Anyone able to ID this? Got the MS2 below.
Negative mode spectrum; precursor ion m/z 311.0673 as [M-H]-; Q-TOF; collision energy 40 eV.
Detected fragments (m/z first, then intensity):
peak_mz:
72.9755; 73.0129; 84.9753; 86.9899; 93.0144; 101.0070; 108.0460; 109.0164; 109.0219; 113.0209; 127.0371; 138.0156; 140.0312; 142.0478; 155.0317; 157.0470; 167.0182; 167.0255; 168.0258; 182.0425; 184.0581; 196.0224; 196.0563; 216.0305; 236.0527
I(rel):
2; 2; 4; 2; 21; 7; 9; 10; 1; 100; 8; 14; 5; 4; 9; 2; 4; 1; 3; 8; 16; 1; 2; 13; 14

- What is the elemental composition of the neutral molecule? C14H14F2N2O2S
- Functional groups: amide, thioether, benzene ring, aryl fluoride
- Structure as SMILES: Cc1nocc1CSCC(=O)NCc1cc(F)cc(F)c1
